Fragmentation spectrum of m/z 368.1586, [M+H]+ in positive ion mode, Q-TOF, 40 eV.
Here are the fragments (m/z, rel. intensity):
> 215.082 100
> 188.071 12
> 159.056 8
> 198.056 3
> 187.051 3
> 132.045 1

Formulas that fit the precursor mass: C18H20F3N3O2 (+1.5 ppm), C10H21F4N5O5 (+9.4 ppm), C18H26NO5P (-9.6 ppm); 77 CHNOPSFCl formulas within 10 ppm
Which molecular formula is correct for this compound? C18H20F3N3O2
Fragment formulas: 215.082 C12H11N2O2+; 198.056 C12H8NO2+; 187.051 C10H7N2O2+
Deduced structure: FC(F)(F)C1CCCN(Cc2c[nH]nc2-c2ccc3c(c2)OCCO3)C1
